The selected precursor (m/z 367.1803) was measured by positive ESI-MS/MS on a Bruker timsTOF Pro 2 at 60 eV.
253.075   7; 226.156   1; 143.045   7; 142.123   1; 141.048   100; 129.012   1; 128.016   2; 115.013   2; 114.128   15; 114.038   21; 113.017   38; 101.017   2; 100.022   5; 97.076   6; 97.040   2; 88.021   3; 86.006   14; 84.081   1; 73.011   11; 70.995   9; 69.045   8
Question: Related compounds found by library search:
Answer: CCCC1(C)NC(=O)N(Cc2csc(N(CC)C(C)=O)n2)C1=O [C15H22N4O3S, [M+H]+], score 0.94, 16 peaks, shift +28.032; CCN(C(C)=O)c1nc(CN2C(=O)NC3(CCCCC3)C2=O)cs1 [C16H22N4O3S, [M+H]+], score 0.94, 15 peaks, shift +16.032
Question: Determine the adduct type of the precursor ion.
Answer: [M+H]+
Question: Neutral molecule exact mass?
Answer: 366.1726
Question: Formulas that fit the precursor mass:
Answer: C17H26N4O3S (+1.3 ppm), C13H25F2N6O2P (-3.9 ppm), C11H27N8O2PS (+4.1 ppm), C16H29Cl2FN4 (-6.3 ppm); 63 CHNOPSFCl formulas within 10 ppm
Question: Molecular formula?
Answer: C17H26N4O3S
Question: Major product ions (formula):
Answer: 253.075 C10H13N4O2S+, 141.048 C6H9N2S+, 114.128 C7H16N+, 113.017 C4H5N2S+, 86.006 C3H4NS+
Question: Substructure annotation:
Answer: amide; imide; urea; thiazole
Question: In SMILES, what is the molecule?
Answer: CCCC1(CCC)NC(=O)N(Cc2csc(N(CC)C(C)=O)n2)C1=O
